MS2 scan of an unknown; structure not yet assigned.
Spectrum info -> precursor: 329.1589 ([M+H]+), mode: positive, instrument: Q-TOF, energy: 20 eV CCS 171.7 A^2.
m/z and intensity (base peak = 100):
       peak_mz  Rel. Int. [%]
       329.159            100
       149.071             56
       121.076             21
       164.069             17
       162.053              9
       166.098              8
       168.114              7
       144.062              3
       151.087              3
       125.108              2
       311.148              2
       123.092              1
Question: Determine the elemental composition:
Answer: C15H19F3N4O
Question: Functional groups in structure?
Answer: amide, secondary amine, piperidine, pyrrolidine, pyrazole, trifluoromethyl
Question: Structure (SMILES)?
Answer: Cn1ncc(C2CC2)c1C(=O)NCC12CNCC1(C(F)(F)F)C2
